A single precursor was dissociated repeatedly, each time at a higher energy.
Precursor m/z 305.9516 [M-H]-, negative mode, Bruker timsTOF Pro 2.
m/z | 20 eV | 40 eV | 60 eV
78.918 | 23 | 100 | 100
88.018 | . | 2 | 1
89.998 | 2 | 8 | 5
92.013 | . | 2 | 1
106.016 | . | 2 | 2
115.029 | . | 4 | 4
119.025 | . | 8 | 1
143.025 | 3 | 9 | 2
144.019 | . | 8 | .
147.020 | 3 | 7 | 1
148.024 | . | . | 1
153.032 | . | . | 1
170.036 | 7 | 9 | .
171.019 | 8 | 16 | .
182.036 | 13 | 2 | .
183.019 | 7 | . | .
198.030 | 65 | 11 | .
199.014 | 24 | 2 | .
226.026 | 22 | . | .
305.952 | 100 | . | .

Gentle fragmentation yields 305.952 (C11H5BrN3O3-) as the main ion, while stronger fragmentation makes 78.918 (Br-) the main ion.
1. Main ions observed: 226.026 C11H4N3O3-, 198.030 C10H4N3O2-, 182.036 C10H4N3O-, 78.918 Br-
2. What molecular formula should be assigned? C11H6BrN3O3
3. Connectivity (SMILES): c1cc(Br)oc1-c1noc(-c2cncc(O)c2)n1
4. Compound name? 5-[3-(5-bromofuran-2-yl)-1,2,4-oxadiazol-5-yl]pyridin-3-ol
